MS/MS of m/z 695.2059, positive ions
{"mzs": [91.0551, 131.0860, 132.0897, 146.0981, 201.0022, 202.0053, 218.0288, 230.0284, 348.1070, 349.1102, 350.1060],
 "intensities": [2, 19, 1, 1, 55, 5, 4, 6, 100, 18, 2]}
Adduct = [2M+H]+
Neutral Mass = 347.0991
Formula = C18H18FNO3S
Fragments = 230.0284 C9H9FNO3S+, 131.0860 C10H11+
Smiles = c1ccccc1C1CCN(C(=O)c2cc(S(C)(=O)=O)ccc2F)C1
Instrument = Bruker timsTOF Pro 2
Collision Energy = 60 eV
Ccs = 255.4
